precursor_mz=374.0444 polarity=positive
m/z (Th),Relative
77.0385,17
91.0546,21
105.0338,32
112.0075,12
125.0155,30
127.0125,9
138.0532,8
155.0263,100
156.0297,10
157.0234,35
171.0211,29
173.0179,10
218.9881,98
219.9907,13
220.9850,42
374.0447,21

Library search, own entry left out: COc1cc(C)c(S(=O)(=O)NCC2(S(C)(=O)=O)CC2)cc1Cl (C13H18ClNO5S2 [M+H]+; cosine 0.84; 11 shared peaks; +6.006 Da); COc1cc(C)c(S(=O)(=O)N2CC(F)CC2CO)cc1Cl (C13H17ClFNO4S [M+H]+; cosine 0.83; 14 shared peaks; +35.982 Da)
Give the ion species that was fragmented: [M+H]+
Candidate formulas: C13H15ClF3NO4S (+2.4 ppm), C10H12F4N5O2PS (-3.8 ppm), C12H15Cl2F2N3O4 (-9.8 ppm); 162 CHNOPSFCl formulas within 10 ppm
Formula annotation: C13H15ClF3NO4S
What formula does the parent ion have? C13H16ClF3NO4S+
What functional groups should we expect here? alcohol, methoxy, sulfonamide, benzene ring, pyrrolidine, trifluoromethyl, aryl chloride
Structure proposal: COc1cc(C)c(S(=O)(=O)N2CCC(O)(C(F)(F)F)C2)cc1Cl
Identity: 1-(5-chloro-4-methoxy-2-methylbenzenesulfonyl)-3-(trifluoromethyl)pyrrolidin-3-ol
Instrument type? Bruker timsTOF Pro 2
Collision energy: 20/40/60 eV combined
Collision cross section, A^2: 174.8
